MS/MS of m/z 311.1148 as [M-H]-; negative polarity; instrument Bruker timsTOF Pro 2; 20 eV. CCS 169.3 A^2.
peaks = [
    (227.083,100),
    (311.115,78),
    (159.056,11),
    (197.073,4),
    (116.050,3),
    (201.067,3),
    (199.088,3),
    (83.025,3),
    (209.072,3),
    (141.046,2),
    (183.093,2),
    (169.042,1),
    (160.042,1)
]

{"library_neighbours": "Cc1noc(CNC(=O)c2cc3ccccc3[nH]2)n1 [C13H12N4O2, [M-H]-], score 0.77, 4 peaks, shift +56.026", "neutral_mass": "312.1222", "candidate_formulas": "C16H16N4O3 (-0.5 ppm), C13H20ClF3N2O (+1.4 ppm), C13H23ClF2N2S (-5.7 ppm), C9H21FN6OS2 (+5.9 ppm), C12H20N6S2 (+9.6 ppm); 41 CHNOPSFCl formulas within 10 ppm", "formula": "C16H16N4O3", "fragments": "227.083 C13H11N2O2-; 197.073 C12H9N2O-; 159.056 C9H7N2O-", "smiles": "O=C(NC1COCC1Oc1cn[nH]c1)c1cccc2cc[nH]c12"}
